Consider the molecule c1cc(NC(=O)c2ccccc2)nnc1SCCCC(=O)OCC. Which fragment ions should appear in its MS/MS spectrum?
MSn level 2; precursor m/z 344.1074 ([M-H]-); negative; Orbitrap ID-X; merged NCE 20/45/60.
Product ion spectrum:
dominant, above 30% of base peak | 230.039, 344.108
intermediate, 5-30% | 95.991, 120.045, 145.041, 152.017, 203.029
minor, below 5% | 41.998, 57.975, 65.014, 95.025, 108.987, 198.067, 200.017, 216.036, 229.032, 238.099
